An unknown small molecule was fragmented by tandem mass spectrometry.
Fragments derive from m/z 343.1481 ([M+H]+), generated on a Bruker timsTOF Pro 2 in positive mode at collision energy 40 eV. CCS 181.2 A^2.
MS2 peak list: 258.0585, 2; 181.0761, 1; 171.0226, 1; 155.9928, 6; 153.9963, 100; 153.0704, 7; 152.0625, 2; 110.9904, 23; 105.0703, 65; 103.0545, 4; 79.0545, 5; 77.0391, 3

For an [M+H]+ ion, the uncharged species has mass 343.1481 - 1.0073 = 342.1408 Da.
Candidate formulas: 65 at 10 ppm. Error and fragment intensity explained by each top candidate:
C16H23FN2O3S -1.5 ppm, 95%
C19H22N2O2S +1.8 ppm, 97%
C14H23ClN6S +4.3 ppm, 93%
C16H20F2N2O4 +5.0 ppm, 82%
Parsimony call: C19H22N2O2S (+1.8 ppm, RDBE 10) beats C16H23FN2O3S, which covers the fragments equally but needs more heteroatom kinds.
Can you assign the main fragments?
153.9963 C6H4NO2S+, loss of C13H19N
110.9904 C5H3OS+, loss of C14H20N2O
105.0703 C8H9+, loss of C11H14N2O2S
103.0545 C8H7+, loss of C11H16N2O2S
79.0545 C6H7+, loss of C13H16N2O2S
77.0391 C6H5+, loss of C13H18N2O2S; phenyl
Fragment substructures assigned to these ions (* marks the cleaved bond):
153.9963 *C(=O)c1ccc(C(N)=O)s1
105.0703 *CCc1ccccc1
103.0545 *CCc1ccccc1
79.0545 *c1ccccc1
ID: NC(=O)c1ccc(C(=O)N(CCc2ccccc2)C2CCCC2)s1  FORMULA: C19H22N2O2S
